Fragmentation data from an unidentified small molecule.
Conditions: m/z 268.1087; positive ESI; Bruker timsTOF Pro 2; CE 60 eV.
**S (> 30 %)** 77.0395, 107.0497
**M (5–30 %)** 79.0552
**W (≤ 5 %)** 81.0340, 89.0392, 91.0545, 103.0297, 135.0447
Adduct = [M+H]+
Formula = C15H13N3O2
Smiles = CN(Cc1ccc(C(=O)O)cc1)c1ccc(C#N)cn1
